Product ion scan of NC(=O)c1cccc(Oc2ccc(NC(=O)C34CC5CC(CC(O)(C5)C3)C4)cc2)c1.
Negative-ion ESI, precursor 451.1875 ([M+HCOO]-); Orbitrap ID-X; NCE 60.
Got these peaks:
#m/z	relative abundance %	ion
41.9981	51	CNO-
44.9977	33
134.0241	100	C7H4NO2-
285.1364	29
362.1756	31	C23H24NO3-
405.1819	82	C24H25N2O4-
